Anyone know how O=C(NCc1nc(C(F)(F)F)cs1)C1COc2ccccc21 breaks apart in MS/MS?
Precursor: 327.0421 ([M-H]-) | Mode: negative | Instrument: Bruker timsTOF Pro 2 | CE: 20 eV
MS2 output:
strong (>30%): 133.030 151.979 327.042
medium (5-30%): 81.977 119.051 131.973 174.055 206.985 284.036
weak (<5%): 147.045 309.030
Ion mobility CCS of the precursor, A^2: 170.0
